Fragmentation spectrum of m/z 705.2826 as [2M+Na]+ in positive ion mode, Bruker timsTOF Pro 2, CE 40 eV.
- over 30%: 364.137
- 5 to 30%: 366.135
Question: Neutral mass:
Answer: 341.1461
Question: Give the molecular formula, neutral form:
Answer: C17H24FNO3S
